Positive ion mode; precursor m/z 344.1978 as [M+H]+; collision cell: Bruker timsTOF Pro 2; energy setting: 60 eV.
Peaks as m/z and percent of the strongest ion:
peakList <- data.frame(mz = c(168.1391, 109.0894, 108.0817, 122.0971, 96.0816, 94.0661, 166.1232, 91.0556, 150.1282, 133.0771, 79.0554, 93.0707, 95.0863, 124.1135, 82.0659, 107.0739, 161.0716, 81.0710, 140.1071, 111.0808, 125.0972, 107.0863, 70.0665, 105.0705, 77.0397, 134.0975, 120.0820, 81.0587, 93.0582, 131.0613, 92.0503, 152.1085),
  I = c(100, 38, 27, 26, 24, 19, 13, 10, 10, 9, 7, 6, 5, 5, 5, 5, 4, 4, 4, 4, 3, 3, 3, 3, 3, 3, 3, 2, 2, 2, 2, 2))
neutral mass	343.1896
precursor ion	C19H26N3O3+
fragments	168.1391 C10H18NO+; 122.0971 C8H12N+; 109.0894 C7H11N+; 108.0817 C7H10N+; 96.0816 C6H10N+
formula	C19H25N3O3
rdbe	9
groups	amide; lactam; tertiary amine; benzene ring; piperidine
name	4-{2-[4-(oxolan-2-yl)piperidin-1-yl]acetyl}-1,2,3,4-tetrahydroquinoxalin-2-one
smiles	O=C1CN(C(=O)CN2CCC(C3CCCO3)CC2)c2ccccc2N1
